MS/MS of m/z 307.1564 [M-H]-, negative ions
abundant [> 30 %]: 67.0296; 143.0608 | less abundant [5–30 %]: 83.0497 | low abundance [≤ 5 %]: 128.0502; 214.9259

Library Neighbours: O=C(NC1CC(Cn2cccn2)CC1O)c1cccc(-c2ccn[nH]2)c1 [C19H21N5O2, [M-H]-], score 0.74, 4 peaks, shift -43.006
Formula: C18H20N4O
Fragments: 143.0608 C9H7N2-; 83.0497 C5H7O-; 67.0296 C3H3N2-
Smiles: OC1CC(Cn2cccn2)CC1Nc1ccnc2ccccc12
Instrument: Orbitrap ID-X
Collision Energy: 60% (normalized)
